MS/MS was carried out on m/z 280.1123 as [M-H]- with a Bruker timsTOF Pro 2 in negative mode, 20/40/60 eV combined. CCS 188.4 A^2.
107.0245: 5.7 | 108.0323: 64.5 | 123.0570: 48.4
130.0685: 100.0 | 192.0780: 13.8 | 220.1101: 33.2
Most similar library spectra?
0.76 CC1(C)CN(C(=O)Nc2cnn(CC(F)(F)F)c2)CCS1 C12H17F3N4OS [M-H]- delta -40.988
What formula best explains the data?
C13H19N3O2S
Elemental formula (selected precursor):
C13H18N3O2S-
Suggested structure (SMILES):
Cn1cc(NC(=O)N2CCSC(C)(C)C2)ccc1=O
